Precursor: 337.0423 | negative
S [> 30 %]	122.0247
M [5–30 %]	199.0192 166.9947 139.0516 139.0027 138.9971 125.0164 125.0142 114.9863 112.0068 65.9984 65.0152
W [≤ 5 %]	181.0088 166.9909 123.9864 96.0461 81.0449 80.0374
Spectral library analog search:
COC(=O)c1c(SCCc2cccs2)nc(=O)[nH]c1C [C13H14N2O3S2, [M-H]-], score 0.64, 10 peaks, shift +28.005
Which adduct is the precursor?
[M-H]-
Exact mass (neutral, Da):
338.0492
Give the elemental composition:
C15H15ClN2O3S
Give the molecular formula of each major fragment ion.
139.0516 C6H7N2O2-; 138.9971 C5H3N2OS-; 125.0164 C7H6Cl-; 123.9864 C5H2NOS-; 122.0247 C6H4NO2-; 81.0449 C4H5N2-
Output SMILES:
COC(=O)c1c(SCCc2ccccc2Cl)nc(=O)[nH]c1C
Instrument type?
Bruker timsTOF Pro 2
Which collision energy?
60 eV
Collision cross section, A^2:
177.1
